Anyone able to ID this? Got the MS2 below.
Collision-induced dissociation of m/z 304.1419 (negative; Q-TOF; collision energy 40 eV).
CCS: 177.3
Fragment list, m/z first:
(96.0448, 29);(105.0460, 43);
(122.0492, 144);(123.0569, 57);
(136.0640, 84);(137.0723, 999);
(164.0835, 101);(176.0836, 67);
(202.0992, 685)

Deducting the [M-H]- adduct from the precursor gives 304.1419 + 1.0073 = 305.1492 Da.
Only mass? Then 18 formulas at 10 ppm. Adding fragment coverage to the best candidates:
C14H19N5O3 +1.3 ppm, 100%
C11H20FN5O4 -2.5 ppm, 100%
C9H20ClN9O +4.1 ppm, 97%
C12H16FN9 -6.9 ppm, 100%
C12H18F3N5O +9.3 ppm, 69%
Peak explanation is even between C14H19N5O3 and C12H16FN9. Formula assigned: C14H19N5O3 (+1.3 ppm, RDBE 8).
Annotated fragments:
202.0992 C11H12N3O-, loss of C3H6N2O2
176.0836 C9H10N3O-, loss of C5H8N2O2
164.0835 C8H10N3O-, loss of C6H8N2O2
137.0723 C7H9N2O-, loss of C7H9N3O2
123.0569 C6H7N2O-, loss of C8H11N3O2
105.0460 C6H5N2-, loss of C8H13N3O3
Fragment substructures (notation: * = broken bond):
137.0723 *Cc1nc(O)cc(CC)n1
123.0569 *c1nc(O)cc(CC)n1
105.0460 *c1cc(CC)nc(*)n1
Answer: C14H19N5O3, C1(c2nc(C)no2)CC(O)CN1Cc1nc(O)cc(CC)n1
